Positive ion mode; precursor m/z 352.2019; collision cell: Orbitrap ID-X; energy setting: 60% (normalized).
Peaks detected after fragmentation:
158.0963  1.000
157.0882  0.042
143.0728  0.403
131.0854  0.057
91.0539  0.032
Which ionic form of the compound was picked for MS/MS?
[M+H]+
What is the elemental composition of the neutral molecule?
C21H25N3O2
Structure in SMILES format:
Cc1cccc2c(CCN3C(=O)C4CC5CCCCC5N4C3=O)c[nH]c12
